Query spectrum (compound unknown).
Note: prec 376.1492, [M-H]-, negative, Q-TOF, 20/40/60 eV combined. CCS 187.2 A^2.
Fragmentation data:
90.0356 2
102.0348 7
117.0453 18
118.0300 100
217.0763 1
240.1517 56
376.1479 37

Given [M-H]-, one obtains M = 376.1492 + 1.0073 = 377.1565 Da.
Elemental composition C22H23N3OS (+0.8 ppm, RDBE 13), picked from 92 formulas within 10 ppm.
Working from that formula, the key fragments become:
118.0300 C7H4NO-, loss of C15H18N2S
102.0348 C7H4N-, loss of C15H18N2OS
Each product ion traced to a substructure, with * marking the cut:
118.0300 *NC(=O)c1ccccc1*
102.0348 *c1ccccc1C#N
Correct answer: N#Cc1ccccc1Sc1ccccc1C(=O)NC1CCN2CCCCC12 with formula C22H23N3OS
